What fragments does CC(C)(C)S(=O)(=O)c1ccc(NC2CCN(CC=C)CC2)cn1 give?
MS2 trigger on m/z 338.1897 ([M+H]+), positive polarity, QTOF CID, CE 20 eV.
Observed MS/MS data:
mz = [124.113, 218.166, 264.117, 266.115, 282.128, 284.125, 338.190];
i = [7, 2, 100, 6, 26, 2, 26];
ann = ["C8H14N+", "C13H20N3+", "C13H18N3OS+", "", "C13H20N3O2S+", "", "C17H28N3O2S+"]
